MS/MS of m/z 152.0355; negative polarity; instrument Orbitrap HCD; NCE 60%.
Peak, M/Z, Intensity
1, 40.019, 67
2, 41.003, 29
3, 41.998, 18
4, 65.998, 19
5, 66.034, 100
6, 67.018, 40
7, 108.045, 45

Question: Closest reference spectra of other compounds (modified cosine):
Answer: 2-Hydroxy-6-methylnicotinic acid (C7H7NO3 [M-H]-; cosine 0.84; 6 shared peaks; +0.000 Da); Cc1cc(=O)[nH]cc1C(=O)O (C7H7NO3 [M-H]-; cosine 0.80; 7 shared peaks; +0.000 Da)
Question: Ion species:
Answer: [M-H]-
Question: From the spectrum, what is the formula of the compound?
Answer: C7H7NO3
Question: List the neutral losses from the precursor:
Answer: CO2 (carbon dioxide) to 108.045
Question: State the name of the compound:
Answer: 4-Aminosalicylic acid
Question: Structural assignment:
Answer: Nc1ccc(C(=O)O)c(O)c1
